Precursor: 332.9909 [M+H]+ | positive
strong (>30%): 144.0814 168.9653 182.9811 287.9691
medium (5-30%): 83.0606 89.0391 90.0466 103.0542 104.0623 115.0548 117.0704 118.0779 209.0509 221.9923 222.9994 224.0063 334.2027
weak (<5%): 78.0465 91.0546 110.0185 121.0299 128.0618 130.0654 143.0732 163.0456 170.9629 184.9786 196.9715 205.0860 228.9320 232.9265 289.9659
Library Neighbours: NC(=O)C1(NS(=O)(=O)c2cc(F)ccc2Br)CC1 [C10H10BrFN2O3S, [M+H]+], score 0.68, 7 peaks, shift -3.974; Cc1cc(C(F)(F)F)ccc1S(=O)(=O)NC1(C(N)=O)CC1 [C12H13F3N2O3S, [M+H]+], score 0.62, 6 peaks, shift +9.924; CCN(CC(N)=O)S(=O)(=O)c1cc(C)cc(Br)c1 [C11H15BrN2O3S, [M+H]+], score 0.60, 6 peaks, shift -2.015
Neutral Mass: 331.9830
Formula: C11H13BrN2O3S
Fragments: 287.9691 C10H11BrNO2S+; 168.9653 C7H6Br+; 90.0466 C7H6+
Smiles: Cc1cc(Br)ccc1S(=O)(=O)NC1(C(N)=O)CC1
Name: 1-(4-bromo-2-methylbenzenesulfonamido)cyclopropane-1-carboxamide
Instrument: Bruker timsTOF Pro 2
Collision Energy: 20/40/60 eV combined
Ccs: 190.1
